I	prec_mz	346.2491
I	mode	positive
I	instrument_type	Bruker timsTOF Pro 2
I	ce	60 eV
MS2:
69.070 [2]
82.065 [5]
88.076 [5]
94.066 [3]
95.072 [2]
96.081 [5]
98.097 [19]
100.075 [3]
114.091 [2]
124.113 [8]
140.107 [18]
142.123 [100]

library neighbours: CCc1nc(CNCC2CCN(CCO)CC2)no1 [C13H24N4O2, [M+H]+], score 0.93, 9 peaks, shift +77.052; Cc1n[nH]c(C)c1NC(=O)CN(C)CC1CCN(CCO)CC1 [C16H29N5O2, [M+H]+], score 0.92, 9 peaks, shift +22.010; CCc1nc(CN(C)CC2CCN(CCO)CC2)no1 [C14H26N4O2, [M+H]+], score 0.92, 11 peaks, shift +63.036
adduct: [M+H]+
formula: C20H31N3O2
smiles: CC(NCC1CCN(CCO)CC1)C(=O)N1CCc2ccccc2C1
